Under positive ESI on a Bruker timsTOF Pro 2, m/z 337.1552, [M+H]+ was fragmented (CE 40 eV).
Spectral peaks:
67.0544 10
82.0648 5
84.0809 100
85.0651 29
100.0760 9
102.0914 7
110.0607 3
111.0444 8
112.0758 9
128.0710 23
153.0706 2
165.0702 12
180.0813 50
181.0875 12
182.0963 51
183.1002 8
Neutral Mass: 336.1474
Precursor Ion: C20H21N2O3+
Fragments: 182.0963 C13H12N+; 180.0813 C13H10N+; 84.0809 C5H10N+
Formula: C20H20N2O3
Rdbe: 12
Groups: amide, alcohol, benzene ring, pyrrolidine
Smiles: c1cc(NC(=O)C(=O)N2CCCC2CO)cc2c1-c1ccccc1C2
